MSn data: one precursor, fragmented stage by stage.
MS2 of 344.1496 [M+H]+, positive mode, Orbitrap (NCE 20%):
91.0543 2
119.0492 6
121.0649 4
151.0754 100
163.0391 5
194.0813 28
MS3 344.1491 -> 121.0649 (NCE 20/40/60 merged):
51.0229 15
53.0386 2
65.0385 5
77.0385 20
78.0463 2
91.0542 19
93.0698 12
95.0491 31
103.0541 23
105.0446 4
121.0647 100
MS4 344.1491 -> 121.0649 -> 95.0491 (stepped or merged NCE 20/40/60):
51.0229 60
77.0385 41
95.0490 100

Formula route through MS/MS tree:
C19H22NO5+ -(C11H13NO4)-> C8H9O+ -(C2H2)-> C6H7O+
FORMULA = C19H21NO5
SMILES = c1cc(OC)ccc1C(CO)N(C)C(=O)c1cc(C(=O)O)ccc1C
